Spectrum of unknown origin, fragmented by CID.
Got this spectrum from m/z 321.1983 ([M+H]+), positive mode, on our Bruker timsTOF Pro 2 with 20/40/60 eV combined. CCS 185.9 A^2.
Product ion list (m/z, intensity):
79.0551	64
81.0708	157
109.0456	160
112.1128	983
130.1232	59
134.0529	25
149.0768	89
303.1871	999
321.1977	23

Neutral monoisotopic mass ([M+H]+): 321.1983 - 1.0073 = 320.1910 Da
We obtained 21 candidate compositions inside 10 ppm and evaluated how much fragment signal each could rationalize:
C18H25FN2O2 +3.2 ppm, 100%
C10H24N8O4 -3.2 ppm, 89%
C18H28N2OS -3.8 ppm, 90%
C11H22F2N8O +8.0 ppm, 96%
C13H28N4O3S +8.8 ppm, 90%
Fragment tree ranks C18H25FN2O2 first (+3.2 ppm, RDBE 7).
Candidate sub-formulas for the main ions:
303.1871 C18H24FN2O+, loss of water (H2O)
149.0768 C10H10F+, loss of C8H16N2O2
130.1232 C7H16NO+, loss of C11H10FNO
112.1128 C7H14N+, loss of C11H12FNO2
109.0456 C7H6F+, loss of C11H20N2O2; fluorobenzyl
81.0708 C6H9+, loss of C12H17FN2O2
Bond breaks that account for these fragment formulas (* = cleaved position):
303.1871 *C1(CN(C)C(=O)NC2CC(c3ccc(F)cc3)C2)CCCC1
149.0768 *C1CC(c2ccc(F)cc2)C1
130.1232 *N(C)CC1(O)CCCC1
112.1128 *N(C)CC1(*)CCCC1
Structure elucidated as C1C(NC(=O)N(C)CC2(O)CCCC2)CC1c1ccc(F)cc1; its formula is C18H25FN2O2.
